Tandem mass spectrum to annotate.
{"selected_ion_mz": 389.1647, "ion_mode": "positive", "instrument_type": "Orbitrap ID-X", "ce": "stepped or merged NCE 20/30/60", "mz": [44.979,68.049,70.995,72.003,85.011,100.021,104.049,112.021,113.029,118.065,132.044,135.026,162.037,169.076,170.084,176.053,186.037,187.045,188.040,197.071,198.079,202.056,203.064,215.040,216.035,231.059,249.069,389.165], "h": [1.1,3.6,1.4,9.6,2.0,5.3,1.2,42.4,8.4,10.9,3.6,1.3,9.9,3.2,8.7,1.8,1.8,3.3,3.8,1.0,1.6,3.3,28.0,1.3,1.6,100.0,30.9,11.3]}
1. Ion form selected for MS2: [M+H]+
2. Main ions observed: 231.059 C12H11N2OS+; 203.064 C11H11N2S+; 188.040 C10H8N2S+; 118.065 C8H8N+; 113.029 C5H7NS+; 112.021 C5H6NS+; 100.021 C4H6NS+; 68.049 C4H6N+
3. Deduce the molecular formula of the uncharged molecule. C19H24N4O3S
4. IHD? 10
5. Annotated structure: COCC(=O)N1CCN(C(=O)c2cccc(NCc3nc(C)cs3)c2)CC1
